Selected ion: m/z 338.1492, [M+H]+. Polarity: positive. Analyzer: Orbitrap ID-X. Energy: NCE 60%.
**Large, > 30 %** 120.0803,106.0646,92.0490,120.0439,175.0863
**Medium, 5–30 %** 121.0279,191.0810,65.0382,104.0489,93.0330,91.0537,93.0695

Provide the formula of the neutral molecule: C19H19N3O3
Interpreted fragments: 120.0803 C8H10N+; 106.0646 C7H8N+; 92.0490 C6H6N+
Which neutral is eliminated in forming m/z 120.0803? C11H10N2O3
What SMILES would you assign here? CCc1nnc(-c2cccc(OCC(=O)Nc3ccccc3C)c2)o1
